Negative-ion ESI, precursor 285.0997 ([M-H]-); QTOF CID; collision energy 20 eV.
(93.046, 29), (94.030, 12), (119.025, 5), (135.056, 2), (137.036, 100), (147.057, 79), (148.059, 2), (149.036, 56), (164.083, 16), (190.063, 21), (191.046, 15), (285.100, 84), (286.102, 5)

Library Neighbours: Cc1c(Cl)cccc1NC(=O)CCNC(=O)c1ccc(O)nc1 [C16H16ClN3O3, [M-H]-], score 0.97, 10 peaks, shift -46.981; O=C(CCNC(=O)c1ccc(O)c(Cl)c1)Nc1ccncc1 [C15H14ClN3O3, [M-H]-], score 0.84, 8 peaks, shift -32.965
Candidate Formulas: C11H23FO3S2 (-1.0 ppm), C14H14N4O3 (+1.3 ppm), C9H15ClN8O (+4.3 ppm); 32 CHNOPSFCl formulas within 10 ppm
Formula: C14H14N4O3
Precursor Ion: C14H13N4O3-
Smiles: O=C(CCNC(=O)c1ccc(O)nc1)Nc1ccncc1
